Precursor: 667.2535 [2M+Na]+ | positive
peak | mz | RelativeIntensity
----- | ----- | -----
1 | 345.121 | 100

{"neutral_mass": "322.1317", "formula": "C19H18N2O3", "instrument": "Bruker timsTOF Pro 2", "collision_energy": "40 eV", "ccs": "256.1"}
